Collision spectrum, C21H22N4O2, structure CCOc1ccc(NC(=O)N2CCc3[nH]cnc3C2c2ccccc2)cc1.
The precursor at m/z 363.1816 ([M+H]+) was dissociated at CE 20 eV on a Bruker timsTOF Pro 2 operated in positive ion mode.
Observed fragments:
   peak_mz   Relative
   171.092         18
   181.098          7
   183.092         65
   200.119         28
   226.098        100
   363.182         18
